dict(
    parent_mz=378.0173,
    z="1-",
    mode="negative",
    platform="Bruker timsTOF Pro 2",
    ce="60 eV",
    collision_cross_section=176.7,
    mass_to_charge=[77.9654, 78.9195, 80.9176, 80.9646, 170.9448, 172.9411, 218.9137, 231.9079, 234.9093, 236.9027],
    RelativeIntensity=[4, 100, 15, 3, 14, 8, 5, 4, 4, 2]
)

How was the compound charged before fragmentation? [M-H]-
Formula: C14H19BrFNO3S
Which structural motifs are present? alcohol, sulfonamide, benzene ring, aryl fluoride, aryl bromide
Give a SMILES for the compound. C1CCC(CO)(CNS(=O)(=O)c2cc(Br)ccc2F)CC1
